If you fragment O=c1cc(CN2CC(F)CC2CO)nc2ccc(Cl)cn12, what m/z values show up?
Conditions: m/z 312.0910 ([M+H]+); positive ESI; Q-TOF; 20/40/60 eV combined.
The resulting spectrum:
193.017 100;
312.091 84 C14H16ClFN3O2+;
165.022 46 C8H6ClN2+;
139.006 18;
111.995 14;
132.082 8 C6H11FNO+;
294.081 7 C14H14ClFN3O+;
184.077 4
